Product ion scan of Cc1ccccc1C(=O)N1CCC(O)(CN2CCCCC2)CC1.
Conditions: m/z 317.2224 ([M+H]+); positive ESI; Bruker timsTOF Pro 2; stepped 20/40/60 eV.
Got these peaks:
30-100% at m/z 91.0549 [C7H7+] / 119.0497 [C8H7O+] / 317.2231 [C19H29N2O2+].
5-30% at m/z 214.1231 [C14H16NO+] / 299.2125 [C19H27N2O+].
